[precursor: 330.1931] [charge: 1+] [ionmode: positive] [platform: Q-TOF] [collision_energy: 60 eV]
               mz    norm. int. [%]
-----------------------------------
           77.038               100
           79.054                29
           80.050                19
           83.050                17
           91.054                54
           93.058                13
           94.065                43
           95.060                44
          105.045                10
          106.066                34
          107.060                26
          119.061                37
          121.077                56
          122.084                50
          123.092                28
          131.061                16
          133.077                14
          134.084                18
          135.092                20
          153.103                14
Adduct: [M+H]+
Precursor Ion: C17H24N5O2+
Formula: C17H23N5O2
Smiles: C#CCCC1(CCC(=O)NCC2CCOC2c2ccnn2C)N=N1
